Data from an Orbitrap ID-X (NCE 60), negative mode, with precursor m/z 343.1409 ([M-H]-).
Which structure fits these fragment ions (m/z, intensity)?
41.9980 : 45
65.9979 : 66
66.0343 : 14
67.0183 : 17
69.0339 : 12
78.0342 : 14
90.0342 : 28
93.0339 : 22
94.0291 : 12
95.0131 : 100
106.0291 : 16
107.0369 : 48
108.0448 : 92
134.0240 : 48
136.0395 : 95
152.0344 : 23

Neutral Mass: 344.1485
Precursor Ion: C17H19N4O4-
Fragments: 107.0369 C4H3N4-, 65.9979 C3NO-, 41.9980 CNO-
Diagnostic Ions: 41.9980 = cyanate
Formula: C17H20N4O4
Rdbe: 10
Groups: urea, benzene ring
Smiles: Cc1noc(C2(NC(=O)Nc3ccc4c(c3)OCO4)CCCCC2)n1
